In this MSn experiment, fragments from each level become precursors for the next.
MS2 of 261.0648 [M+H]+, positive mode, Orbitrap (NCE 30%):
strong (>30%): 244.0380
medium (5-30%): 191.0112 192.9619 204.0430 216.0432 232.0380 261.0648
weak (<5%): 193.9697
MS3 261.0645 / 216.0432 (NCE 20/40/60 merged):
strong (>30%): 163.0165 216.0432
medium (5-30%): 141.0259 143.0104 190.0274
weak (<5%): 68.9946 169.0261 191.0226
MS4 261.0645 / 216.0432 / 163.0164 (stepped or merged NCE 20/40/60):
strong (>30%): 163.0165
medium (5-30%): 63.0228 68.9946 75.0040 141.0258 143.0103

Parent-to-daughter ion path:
C11H9F4N2O+, minus CH3NO gives C10H6F4N+, minus C3H3N gives C7H3F4+
{"formula": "C11H8F4N2O", "smiles": "C(N)c1cc(-c2ccc(F)c(C(F)(F)F)c2)no1"}
